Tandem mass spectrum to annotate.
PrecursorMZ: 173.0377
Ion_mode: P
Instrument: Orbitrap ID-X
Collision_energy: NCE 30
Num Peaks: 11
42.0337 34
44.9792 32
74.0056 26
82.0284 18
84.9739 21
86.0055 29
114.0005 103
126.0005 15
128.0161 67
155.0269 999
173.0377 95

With [M+H]+ as the ion type, we get M = 173.0377 - 1.0073 = 172.0304.
Formula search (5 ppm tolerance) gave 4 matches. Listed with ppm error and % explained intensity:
C5H10ClFO3 +1.0 ppm, 74%
C6H8N2O2S -1.3 ppm, 100%
C4H10FO4P +2.0 ppm, 0%
C4H2F2N6 -2.8 ppm, 0%
m/z 114.0005 -> C4H4NOS+ (from C6H8N2O2S); no match within C5H10ClFO3.
C6H8N2O2S explains the most fragment signal, so it is taken as the formula (-1.3 ppm, 4 rings plus double bonds).
Peak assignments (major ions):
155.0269 C6H7N2OS+, loss of water (H2O)
128.0161 C5H6NOS+, loss of CH3NO
114.0005 C4H4NOS+, loss of C2H5NO
Answer: 3-methyl-5-(methylamino)-1,2-thiazole-4-carboxylic acid; C6H8N2O2S; CNc1snc(C)c1C(=O)O
